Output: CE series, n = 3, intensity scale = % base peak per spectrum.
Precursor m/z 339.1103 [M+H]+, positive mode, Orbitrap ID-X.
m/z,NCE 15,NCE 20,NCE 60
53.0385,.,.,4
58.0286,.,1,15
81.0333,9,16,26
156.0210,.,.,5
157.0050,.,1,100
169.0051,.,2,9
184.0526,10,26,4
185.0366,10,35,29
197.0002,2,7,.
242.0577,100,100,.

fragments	242.0577 C11H13ClNO3+; 185.0366 C9H10ClO2+; 184.0526 C9H11ClNO+; 81.0333 C5H5O+; 58.0286 C2H4NO+
formula	C16H19ClN2O4
smiles	CCOc1cc(CNCc2ccco2)cc(Cl)c1OCC(N)=O
